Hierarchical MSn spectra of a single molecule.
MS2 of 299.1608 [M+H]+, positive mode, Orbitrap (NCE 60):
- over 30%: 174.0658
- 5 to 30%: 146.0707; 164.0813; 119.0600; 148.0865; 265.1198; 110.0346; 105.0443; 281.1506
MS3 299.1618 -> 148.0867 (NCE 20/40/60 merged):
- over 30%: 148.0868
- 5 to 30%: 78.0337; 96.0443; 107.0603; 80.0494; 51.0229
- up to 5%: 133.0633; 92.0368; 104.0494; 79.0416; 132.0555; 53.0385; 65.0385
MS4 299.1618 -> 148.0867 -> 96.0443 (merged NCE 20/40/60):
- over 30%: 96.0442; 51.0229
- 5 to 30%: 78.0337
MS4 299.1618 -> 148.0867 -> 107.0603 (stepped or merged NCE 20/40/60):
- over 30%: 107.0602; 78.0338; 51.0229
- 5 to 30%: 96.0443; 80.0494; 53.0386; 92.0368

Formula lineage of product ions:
C15H19N6O+ -(C7H9N3O)-> C8H10N3+ -(C2H3N)-> C6H7N2+
What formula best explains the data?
C15H18N6O
Please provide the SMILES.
Cc1nn(C)c2ncc(C(=O)Nc3cc(C(C)C)[nH]n3)cc12
